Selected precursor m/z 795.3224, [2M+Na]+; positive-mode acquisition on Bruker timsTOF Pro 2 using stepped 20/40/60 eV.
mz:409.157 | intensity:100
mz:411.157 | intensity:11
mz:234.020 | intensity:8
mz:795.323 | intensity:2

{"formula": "C21H26N2O3S", "fragments": "234.020 C9H9NNaO3S+", "smiles": "CS(=O)(=O)c1ccccc1CNC(=O)N1CC(c2ccc(C)cc2)CC1C", "name": "N-[(2-methanesulfonylphenyl)methyl]-2-methyl-4-(4-methylphenyl)pyrrolidine-1-carboxamide"}
